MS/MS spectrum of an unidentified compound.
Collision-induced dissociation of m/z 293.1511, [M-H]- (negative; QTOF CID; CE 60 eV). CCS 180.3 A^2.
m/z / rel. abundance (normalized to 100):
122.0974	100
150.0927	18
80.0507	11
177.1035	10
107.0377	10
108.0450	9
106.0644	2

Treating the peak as [M-H]- leaves a neutral of 293.1511 + 1.0073 = 294.1584 Da.
Elemental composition C15H22N2O4 (+1.4 ppm, RDBE 6), picked from 21 formulas within 10 ppm.
Explaining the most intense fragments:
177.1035 C10H13N2O-, loss of C5H8O3
150.0927 C9H12NO-, loss of C6H9NO3
122.0974 C8H12N-, loss of C7H9NO4
108.0450 C6H6NO-, loss of C9H15NO3
107.0377 C6H5NO-, loss of C9H16NO3
80.0507 C5H6N-, loss of C10H15NO4
What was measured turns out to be CC(C)Cc1cc(C(=O)NC(C(=O)O)C(C)C)cc(O)n1, i.e. C15H22N2O4.
